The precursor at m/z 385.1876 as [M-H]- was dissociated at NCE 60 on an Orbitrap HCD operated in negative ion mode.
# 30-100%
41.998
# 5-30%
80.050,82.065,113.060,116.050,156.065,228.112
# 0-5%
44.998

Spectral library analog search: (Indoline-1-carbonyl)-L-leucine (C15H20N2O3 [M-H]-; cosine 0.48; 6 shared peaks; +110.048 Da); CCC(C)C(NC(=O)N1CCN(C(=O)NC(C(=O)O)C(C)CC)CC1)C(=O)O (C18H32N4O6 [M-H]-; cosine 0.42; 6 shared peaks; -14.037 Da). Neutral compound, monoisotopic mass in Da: 386.1954. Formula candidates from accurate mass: C18H34ClF2O2P (-1.1 ppm), C20H26N4O4 (-1.4 ppm), C15H29F3N4O2S (-3.8 ppm); 38 CHNOPSFCl formulas within 5 ppm. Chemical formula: C20H26N4O4. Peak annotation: 44.998 CHO2-; 41.998 CNO-. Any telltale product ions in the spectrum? 41.998 = cyanate. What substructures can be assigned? carboxylic acid, amide, urea, benzene ring, indole, piperazine. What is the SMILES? c12ccccc1cc(C(=O)N1CCN(C(=O)NC(C(=O)O)C(C)CC)CC1)[nH]2.
